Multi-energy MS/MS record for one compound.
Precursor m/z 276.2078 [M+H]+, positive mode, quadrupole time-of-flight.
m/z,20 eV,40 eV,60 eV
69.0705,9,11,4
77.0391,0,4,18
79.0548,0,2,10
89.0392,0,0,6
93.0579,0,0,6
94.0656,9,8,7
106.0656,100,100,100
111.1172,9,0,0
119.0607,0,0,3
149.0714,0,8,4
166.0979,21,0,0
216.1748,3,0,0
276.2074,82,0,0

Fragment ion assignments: 166.0979 C8H12N3O+; 106.0656 C7H8N+; 79.0548 C6H7+; 77.0391 C6H5+; 69.0705 C5H9+
What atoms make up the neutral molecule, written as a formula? C16H25N3O
Which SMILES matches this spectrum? CC1CCCCC1CNc1ccc(CNC(N)=O)cc1
